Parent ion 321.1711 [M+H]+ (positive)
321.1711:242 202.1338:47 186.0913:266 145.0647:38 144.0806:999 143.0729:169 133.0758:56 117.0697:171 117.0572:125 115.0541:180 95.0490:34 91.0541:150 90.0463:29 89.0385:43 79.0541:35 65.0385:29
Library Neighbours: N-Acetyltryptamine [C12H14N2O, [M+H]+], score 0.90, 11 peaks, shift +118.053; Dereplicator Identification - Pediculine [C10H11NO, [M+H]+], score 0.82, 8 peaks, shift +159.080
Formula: C19H20N4O
Fragments: 144.0806 C10H10N+, 143.0729 C10H9N+, 115.0541 C9H7+
Smiles: c1cccc2[nH]cc(CCNC(=O)c3ncnc4c3CCCC4)c12
Instrument: Orbitrap ID-X, MSn scans merged into one pseudo-MS2
Collision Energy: NCE 20/30/40/45/60 merged
